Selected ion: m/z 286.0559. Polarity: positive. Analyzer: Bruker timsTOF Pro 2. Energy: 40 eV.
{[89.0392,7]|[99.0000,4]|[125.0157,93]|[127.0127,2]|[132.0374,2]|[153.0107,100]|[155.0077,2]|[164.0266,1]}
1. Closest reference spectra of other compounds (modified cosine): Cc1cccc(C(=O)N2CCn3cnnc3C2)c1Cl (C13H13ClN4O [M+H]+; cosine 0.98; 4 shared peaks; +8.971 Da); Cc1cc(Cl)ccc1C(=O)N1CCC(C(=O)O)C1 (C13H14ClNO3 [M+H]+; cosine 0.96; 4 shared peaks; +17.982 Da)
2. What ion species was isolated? [M+H]+
3. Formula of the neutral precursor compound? C12H10ClF2N3O
4. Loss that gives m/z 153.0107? C4H5F2N3
5. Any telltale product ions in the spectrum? 125.0157 = chlorobenzyl
6. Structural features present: amide, benzene ring, pyrazole, aryl chloride
7. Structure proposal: Cc1ccc(C(=O)Nc2cnn(C(F)F)c2)cc1Cl
8. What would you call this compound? 3-chloro-N-[1-(difluoromethyl)-1H-pyrazol-4-yl]-4-methylbenzamide
